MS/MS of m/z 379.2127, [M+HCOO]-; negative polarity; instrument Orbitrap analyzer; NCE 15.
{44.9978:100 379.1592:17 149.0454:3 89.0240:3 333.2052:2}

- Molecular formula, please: C20H30O4
- Annotated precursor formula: C21H31O6-
